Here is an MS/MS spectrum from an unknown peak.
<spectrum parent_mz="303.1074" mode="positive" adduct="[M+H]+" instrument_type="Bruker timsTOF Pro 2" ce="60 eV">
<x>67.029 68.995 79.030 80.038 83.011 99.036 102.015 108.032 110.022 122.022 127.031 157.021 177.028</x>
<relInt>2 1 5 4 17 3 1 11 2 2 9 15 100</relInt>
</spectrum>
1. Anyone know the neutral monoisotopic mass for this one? 302.0991
2. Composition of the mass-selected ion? C12H14F3N4O2+
3. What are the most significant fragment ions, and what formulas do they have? 177.028 C6H4F3N2O+, 157.021 C6H3F2N2O+, 83.011 C2H2F3+
4. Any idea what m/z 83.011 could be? C2H2F3+
5. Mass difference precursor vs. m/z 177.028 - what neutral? C6H10N2O
6. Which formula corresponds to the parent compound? C12H13F3N4O2
7. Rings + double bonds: 7
8. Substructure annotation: amide; pyrazole; trifluoromethyl
9. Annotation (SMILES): Cc1cc(CN(C)C(=O)c2ccn(CC(F)(F)F)n2)no1
